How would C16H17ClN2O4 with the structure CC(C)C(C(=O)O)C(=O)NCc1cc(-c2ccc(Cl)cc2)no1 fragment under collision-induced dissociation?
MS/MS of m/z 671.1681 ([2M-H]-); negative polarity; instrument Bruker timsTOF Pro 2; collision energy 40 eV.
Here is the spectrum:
above 30% of base peak: 291.0907 [C15H16ClN2O2-]
5-30%: 100.0761 [C5H10NO-] / 273.0798 [C15H14ClN2O-]
